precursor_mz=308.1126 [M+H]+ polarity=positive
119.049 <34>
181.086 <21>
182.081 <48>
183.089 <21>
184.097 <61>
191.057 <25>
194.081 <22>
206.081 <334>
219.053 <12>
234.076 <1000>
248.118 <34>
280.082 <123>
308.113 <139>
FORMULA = C15H17NO6
RDBE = 8
SMILES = CCOC(=O)c1cc(-c2c(OC)cc(OC)cc2OC)no1
INSTRUMENT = Orbitrap ID-X
COLLISION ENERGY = 30% (normalized)
